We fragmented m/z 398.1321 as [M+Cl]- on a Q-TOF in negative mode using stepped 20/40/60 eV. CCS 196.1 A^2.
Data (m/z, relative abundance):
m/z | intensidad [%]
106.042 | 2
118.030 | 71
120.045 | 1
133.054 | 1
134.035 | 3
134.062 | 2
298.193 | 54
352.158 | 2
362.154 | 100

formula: C18H25N3O3S
groups: tertiary amine; sulfonamide; benzene ring; pyrrolidine
smiles: O=S(=O)(Cc1noc2ccccc12)NC1CCN(CC2CCCC2)C1
